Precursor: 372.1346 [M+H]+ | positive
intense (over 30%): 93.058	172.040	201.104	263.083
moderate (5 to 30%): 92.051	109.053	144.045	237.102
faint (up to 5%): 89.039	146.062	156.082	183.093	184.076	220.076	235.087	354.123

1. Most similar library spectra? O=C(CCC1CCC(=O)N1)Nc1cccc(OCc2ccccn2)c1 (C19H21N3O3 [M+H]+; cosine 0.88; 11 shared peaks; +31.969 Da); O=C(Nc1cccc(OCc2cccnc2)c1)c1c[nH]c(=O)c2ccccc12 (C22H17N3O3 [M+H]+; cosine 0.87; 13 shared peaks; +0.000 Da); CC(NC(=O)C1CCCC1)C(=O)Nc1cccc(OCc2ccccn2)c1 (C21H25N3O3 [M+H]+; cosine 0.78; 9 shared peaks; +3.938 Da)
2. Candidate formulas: C15H22F4NO3P (-0.1 ppm), C22H17N3O3 (+0.9 ppm), C17H17F4N3O2 (+4.4 ppm), C20H14FN7 (-5.8 ppm), C27H17NO (-9.9 ppm); 96 CHNOPSFCl formulas within 10 ppm
3. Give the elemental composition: C22H17N3O3
4. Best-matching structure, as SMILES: O=C(Nc1cccc(OCc2ccccn2)c1)c1c[nH]c(=O)c2ccccc12
5. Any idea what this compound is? 1-oxo-N-{3-[(pyridin-2-yl)methoxy]phenyl}-1,2-dihydroisoquinoline-4-carboxamide
6. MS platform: Bruker timsTOF Pro 2
7. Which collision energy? 40 eV
8. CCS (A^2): 186.6
